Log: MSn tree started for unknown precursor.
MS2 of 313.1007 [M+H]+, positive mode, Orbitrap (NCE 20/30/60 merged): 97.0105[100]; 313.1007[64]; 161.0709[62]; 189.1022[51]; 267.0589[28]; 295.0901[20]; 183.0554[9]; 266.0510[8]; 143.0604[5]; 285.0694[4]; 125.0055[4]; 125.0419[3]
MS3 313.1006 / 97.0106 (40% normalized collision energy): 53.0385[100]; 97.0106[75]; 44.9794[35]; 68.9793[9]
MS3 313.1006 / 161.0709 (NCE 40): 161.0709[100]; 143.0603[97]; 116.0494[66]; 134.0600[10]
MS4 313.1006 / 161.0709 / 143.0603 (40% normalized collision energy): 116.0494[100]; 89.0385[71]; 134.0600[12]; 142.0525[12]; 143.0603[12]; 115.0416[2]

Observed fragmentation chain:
C17H17N2O2S+, minus C12H12N2O2 gives C5H5S+
C17H17N2O2S+, minus C8H8OS gives C9H9N2O+, minus H2O gives C9H7N2+
Deduce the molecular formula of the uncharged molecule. C17H16N2O2S. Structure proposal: CCOc1ccc2cccc(NC(=O)Cc3cccs3)c2n1. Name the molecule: N-(2-ethoxyquinolin-8-yl)-2-(thiophen-2-yl)acetamide.
